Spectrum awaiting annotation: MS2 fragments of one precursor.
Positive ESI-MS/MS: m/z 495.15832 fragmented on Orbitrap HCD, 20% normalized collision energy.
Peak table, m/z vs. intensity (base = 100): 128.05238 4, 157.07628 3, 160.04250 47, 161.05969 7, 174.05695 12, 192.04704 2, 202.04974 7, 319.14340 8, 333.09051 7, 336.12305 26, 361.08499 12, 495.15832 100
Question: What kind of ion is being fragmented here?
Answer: [M+H]+
Question: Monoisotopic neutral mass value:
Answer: 494.1512
Question: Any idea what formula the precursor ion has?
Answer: C26H27N2O6S+
Question: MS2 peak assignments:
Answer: 361.08499 C17H17N2O5S+; 336.12305 C20H18NO4+; 333.09051 C16H17N2O4S+; 319.14340 C20H19N2O2+; 160.04250 C6H10NO2S+
Question: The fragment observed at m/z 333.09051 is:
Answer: C16H17N2O4S+
Question: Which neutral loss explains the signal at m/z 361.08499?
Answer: C9H10O
Question: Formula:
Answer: C26H26N2O6S
Question: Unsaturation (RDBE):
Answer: 15
Question: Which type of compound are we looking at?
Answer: Amino acids, peptides, and analogues
Question: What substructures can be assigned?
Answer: carboxylic acid, ester, amide, lactam, thioether, benzene ring
Question: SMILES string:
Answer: CC1(C)SC2C(NC(=O)C(C(=O)Oc3ccc4c(c3)CCC4)c3ccccc3)C(=O)N2C1C(=O)O
Question: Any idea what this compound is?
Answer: Carindacillin
